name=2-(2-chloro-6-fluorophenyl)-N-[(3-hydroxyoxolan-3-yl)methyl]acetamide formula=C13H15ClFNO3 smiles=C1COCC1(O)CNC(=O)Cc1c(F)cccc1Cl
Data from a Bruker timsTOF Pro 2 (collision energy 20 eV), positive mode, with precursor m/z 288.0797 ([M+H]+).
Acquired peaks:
82.066 3
83.050 100
100.076 9
118.086 2
143.006 14
200.028 3
270.069 22
288.080 17
